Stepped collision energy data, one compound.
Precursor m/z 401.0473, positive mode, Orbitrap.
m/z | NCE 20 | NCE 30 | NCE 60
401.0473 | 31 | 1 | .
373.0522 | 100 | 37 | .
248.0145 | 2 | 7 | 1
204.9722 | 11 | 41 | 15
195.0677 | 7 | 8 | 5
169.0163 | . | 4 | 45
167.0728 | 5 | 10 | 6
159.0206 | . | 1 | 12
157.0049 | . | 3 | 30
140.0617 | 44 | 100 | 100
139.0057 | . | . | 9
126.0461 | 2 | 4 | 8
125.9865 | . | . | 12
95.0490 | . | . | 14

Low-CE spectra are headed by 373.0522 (C14H15ClFN4O3S+); high-CE spectra are headed by 140.0617 (C6H7FN3+).
{"adduct": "[M+H]+", "fragments": "373.0522 C14H15ClFN4O3S+, 204.9722 C7H6ClO3S+, 140.0617 C6H7FN3+", "formula": "C15H14ClFN4O4S", "smiles": "COc1ccc(S(=O)(=O)N2CCN(c3ncc(F)cn3)C(=O)C2)cc1Cl"}
